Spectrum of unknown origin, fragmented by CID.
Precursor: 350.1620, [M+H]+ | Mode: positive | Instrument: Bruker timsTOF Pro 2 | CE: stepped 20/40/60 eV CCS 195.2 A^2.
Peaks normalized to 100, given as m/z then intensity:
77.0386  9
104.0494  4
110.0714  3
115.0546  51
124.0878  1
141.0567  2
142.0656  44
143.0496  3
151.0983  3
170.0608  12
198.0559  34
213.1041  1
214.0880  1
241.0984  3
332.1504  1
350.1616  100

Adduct [M+H]+ -> M = 350.1620 - 1.0073 = 349.1547 Da
Note: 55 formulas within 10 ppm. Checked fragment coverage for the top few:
C16H20FN5O3 -0.8 ppm, 100%
C17H24N3O3P -2.3 ppm, 100%
C19H19N5O2 +2.4 ppm, 100%
C14H20ClN9 +4.9 ppm, 99%
C16H23N5O2S -7.2 ppm, 99%
Tied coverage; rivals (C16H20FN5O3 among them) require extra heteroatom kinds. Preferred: C19H19N5O2, +2.4 ppm, RDBE 13.
Diagnostic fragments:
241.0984 C14H13N2O2+, loss of C5H7N3
198.0559 C12H8NO2+, loss of C7H12N4
170.0608 C11H8NO+, loss of C8H12N4O
142.0656 C10H8N+, loss of C9H12N4O2
110.0714 C5H8N3+, loss of C14H12N2O2
77.0386 C6H5+, loss of C13H15N5O2; phenyl
Formula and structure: C19H19N5O2; CCc1nnc2n1CCN(C(=O)c1ccnc(Oc3ccccc3)c1)C2
